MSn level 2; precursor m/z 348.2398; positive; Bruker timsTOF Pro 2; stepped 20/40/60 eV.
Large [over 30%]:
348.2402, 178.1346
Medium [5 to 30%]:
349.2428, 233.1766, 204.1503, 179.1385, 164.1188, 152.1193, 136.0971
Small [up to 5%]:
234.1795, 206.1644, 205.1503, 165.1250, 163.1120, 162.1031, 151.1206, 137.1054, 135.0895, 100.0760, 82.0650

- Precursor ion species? [M+H]+
- Which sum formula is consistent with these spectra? C18H29N5O2
- Functional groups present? amide; tertiary amine; piperazine; morpholine; pyrimidine
- Structure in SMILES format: Cc1cc(N2CCN(CC(=O)N3CCOCC3)CC2)nc(C(C)C)n1
